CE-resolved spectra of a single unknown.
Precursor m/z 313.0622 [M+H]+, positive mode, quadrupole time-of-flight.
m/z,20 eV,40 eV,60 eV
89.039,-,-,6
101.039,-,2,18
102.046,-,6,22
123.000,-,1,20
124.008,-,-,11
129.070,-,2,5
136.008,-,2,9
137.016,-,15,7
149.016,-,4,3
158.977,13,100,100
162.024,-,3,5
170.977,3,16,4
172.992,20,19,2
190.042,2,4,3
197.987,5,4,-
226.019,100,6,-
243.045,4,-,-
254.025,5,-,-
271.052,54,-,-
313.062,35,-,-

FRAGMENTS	271.052 C11H13Cl2N4+, 172.992 C8H7Cl2+, 170.977 C8H5Cl2+, 158.977 C7H5Cl2+, 137.016 C8H6Cl+, 124.008 C7H5Cl+, 123.000 C7H4Cl+, 102.046 C8H6+
FORMULA	C13H14Cl2N4O
SMILES	CC(=O)NCc1cn(CCc2cc(Cl)ccc2Cl)nn1
